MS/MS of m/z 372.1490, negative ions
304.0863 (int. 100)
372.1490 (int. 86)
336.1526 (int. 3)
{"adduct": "[M-H]-", "formula": "C20H24ClN3O2", "rdbe": "10", "smiles": "O=C(c1cc(Cl)ccc1OC1CCCC1)N1CCCC(c2ccn[nH]2)C1", "instrument": "Bruker timsTOF Pro 2", "collision_energy": "20 eV", "ccs": "189.8"}
